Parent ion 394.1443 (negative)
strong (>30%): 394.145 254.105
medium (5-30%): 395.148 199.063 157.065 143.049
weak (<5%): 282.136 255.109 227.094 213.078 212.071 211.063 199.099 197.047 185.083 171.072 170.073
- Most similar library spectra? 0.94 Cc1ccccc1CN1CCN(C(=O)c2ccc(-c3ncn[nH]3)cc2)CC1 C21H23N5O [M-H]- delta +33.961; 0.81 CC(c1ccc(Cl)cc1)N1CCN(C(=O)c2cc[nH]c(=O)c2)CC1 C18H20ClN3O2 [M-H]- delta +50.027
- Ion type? [M-H]-
- Neutral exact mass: 395.1513
- Which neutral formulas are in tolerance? C21H22ClN5O (+0.7 ppm), C14H27ClN5O4P (+6.7 ppm), C17H26N5O2PS (-7.4 ppm); 117 CHNOPSFCl formulas within 10 ppm
- Candidate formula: C21H22ClN5O
- Which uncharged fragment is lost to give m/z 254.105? C8H9Cl
- Structure, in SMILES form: c1ccc(Cl)c(C(C)N2CCN(C(=O)c3ccc(-c4ncn[nH]4)cc3)CC2)c1
- Instrument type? Bruker timsTOF Pro 2
- CE: 20/40/60 eV combined
- Collision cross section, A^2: 210.4
